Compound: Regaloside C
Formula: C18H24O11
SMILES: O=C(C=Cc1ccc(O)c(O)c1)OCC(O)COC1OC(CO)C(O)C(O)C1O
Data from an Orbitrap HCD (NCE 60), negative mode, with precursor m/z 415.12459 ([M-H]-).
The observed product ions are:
44.99796[6%][CHO2-] 59.01367[9%][C2H3O2-] 71.01369[5%][C3H3O2-] 73.02942[2%][C3H5O2-] 85.02937[3%][C4H5O2-] 101.02443[5%][C4H5O3-] 113.02460[2%][C5H5O3-] 133.02962[18%][C8H5O2-] 134.03754[5%][C8H6O2-] 135.04529[100%][C8H7O2-] 161.02464[72%][C9H5O3-] 179.03525[21%][C9H7O4-] 283.02576[3%] 285.04135[8%]
